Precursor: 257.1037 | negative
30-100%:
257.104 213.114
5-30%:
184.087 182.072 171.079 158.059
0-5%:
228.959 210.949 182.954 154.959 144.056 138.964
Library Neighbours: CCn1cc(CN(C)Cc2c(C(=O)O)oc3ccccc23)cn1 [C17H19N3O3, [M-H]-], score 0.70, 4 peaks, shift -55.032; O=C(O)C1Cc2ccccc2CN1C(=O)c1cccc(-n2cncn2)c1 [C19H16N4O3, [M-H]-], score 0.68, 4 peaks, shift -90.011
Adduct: [M-H]-
Formula: C13H14N4O2
Smiles: O=C(O)C1CCN(c2ccc3nccnc3n2)CC1
Instrument: Orbitrap ID-X
Collision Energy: stepped or merged NCE 20/30/60
